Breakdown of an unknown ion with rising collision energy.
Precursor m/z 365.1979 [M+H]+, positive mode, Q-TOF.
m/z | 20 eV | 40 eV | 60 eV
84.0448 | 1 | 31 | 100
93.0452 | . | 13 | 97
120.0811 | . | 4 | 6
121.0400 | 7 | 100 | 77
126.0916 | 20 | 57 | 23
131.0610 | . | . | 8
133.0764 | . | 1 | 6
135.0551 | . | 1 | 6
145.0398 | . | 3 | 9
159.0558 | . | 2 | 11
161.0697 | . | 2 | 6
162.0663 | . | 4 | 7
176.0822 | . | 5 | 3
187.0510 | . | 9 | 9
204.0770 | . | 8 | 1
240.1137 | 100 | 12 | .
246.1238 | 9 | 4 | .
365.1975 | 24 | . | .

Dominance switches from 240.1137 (C14H14N3O+) to 84.0448 (C4H6NO+) across the collision energy range.
Q: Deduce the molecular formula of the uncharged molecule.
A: C21H24N4O2
Q: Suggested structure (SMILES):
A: CC(C)N1CC(Nc2ncccc2C(=O)N2CCc3ccccc32)CC1=O
Q: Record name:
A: 4-{[3-(2,3-dihydro-1H-indole-1-carbonyl)pyridin-2-yl]amino}-1-(propan-2-yl)pyrrolidin-2-one
